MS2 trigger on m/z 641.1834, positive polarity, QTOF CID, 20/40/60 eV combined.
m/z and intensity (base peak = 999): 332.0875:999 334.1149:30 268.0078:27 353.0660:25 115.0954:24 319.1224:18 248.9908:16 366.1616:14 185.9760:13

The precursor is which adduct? [2M+Na]+. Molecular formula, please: C14H19N3OS2. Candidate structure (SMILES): Cc1nc(C)c(CNC(=O)NC(C)Cc2ccsc2)s1. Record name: 1-[(2,4-dimethyl-1,3-thiazol-5-yl)methyl]-3-[1-(thiophen-3-yl)propan-2-yl]urea.
